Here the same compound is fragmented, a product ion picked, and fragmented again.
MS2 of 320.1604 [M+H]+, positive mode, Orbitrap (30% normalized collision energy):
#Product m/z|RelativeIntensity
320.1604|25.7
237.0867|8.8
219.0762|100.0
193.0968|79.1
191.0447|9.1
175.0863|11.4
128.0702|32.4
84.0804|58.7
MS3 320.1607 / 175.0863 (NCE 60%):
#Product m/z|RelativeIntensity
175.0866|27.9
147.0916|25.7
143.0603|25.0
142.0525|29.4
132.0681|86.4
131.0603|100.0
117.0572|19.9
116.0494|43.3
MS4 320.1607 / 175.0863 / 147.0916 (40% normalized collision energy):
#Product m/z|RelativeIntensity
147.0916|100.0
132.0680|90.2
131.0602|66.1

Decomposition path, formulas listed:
C16H22N3O4+, minus C6H11NO3 gives C10H11N2O+, minus CO gives C9H11N2+
FORMULA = C16H21N3O4
SMILES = COC(=O)c1cnc2c(c1)CCCN2C(=O)N1CCCC(O)C1
